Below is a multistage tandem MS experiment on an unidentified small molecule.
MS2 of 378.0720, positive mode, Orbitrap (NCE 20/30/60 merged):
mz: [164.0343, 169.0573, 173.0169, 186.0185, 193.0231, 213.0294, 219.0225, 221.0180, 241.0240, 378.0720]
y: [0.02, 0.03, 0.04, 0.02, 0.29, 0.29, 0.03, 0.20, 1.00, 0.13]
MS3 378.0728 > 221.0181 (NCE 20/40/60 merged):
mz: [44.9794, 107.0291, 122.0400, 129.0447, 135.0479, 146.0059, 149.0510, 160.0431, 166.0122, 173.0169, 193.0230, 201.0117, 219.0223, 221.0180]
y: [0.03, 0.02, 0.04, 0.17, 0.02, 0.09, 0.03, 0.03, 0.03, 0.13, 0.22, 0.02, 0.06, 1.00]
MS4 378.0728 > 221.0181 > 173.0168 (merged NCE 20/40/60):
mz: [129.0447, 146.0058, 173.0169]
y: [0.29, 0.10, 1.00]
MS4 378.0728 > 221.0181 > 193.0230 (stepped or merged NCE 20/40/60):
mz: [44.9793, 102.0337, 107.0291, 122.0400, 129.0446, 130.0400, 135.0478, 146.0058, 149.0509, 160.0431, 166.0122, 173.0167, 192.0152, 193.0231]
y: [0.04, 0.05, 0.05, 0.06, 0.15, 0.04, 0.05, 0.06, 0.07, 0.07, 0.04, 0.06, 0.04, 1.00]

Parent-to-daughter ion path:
C17H14F2N3O3S+ -(C7H8FNO2)-> C10H6FN2OS+ -(CHFO)-> C9H5N2S+
C17H14F2N3O3S+ -(C7H8FNO2)-> C10H6FN2OS+ -(CO)-> C9H6FN2S+
Identify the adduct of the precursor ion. [M+H]+
Formula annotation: C17H13F2N3O3S
Q: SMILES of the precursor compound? Cc1cc(C(F)F)nc2sc(C(=O)Nc3ccc4c(c3)OCO4)c(N)c12
